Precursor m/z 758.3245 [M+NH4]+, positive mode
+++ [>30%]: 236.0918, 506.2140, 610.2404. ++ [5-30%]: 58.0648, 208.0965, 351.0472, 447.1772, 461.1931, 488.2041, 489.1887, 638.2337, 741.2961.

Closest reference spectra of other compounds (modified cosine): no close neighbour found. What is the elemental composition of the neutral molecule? C37H48N4O8S2. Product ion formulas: 610.2404 C32H40N3O5S2+; 506.2140 C25H36N3O4S2+; 236.0918 C12H14NO4+. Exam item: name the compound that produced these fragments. Odevixibat. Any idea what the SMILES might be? CCCCC1(CCCC)CN(c2ccccc2)c2cc(SC)c(OCC(=O)NC(C(=O)NC(CC)C(=O)O)c3ccc(O)cc3)cc2S(=O)(=O)N1. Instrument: Orbitrap ID-X. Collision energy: NCE 20%.
